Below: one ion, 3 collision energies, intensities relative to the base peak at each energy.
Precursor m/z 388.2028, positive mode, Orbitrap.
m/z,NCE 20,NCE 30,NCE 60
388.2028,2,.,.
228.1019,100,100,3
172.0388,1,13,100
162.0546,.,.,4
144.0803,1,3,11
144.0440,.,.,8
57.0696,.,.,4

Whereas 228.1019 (C14H14NO2+) is the most intense fragment under gentle conditions, 172.0388 (C10H6NO2+) prevails under harsh ones.
ADDUCT: [M+H]+
FRAGMENTS: 228.1019 C14H14NO2+, 172.0388 C10H6NO2+, 144.0803 C10H10N+
FORMULA: C24H25N3O2
SMILES: CC(C)Cn1cc(C(=O)NCCc2c[nH]c3ccccc23)c2ccccc2c1=O
